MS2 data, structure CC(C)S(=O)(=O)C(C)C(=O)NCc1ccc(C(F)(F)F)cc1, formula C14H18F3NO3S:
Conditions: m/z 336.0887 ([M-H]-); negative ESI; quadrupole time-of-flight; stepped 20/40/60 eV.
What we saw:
**up to 5%** 172.0372 [C8H5F3N-], 210.0735 [C11H10F2NO-], 294.0424 [C11H11F3NO3S-]
**5 to 30%** 63.9634 [O2S-], 107.0177 [C3H7O2S-], 200.0331 [C9H5F3NO-], 230.0802 [C11H11F3NO-], 336.0898 [C14H17F3NO3S-]
**over 30%** 93.0018 [C2H5O2S-], 135.0481 [C5H11O2S-]
